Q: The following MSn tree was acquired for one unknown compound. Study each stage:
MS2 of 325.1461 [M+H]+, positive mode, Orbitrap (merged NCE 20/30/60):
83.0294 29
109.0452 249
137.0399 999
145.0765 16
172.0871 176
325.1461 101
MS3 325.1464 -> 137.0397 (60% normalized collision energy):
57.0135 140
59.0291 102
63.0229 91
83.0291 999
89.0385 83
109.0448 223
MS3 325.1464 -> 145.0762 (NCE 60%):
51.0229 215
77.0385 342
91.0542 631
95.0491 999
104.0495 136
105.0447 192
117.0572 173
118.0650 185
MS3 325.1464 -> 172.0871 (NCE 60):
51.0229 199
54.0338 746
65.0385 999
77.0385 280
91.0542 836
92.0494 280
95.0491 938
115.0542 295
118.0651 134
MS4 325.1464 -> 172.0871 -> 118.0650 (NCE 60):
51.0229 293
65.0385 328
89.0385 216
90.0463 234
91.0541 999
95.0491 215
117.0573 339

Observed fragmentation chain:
C18H18FN4O+ -(C10H12N4)-> C8H6FO+
C18H18FN4O+ -(C8H8FNO)-> C10H10N3+ -(C2H2N2)-> C8H8N+
1. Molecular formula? C18H17FN4O
2. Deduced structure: Cc1cccc(C(=O)NCCc2cnn(-c3ccccc3)n2)c1F
